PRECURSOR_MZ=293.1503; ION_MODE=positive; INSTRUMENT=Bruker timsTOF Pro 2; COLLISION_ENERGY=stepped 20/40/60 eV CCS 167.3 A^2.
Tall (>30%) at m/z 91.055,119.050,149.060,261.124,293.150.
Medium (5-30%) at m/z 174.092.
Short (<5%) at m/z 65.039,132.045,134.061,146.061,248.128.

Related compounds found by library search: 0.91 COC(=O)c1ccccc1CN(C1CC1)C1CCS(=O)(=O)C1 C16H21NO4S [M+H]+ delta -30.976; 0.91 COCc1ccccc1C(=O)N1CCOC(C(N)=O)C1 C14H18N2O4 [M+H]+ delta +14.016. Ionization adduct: [M+H]+. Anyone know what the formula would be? C15H20N2O4. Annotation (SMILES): c1(CN2CC(C)OC(C(N)=O)C2)ccccc1C(=O)OC.
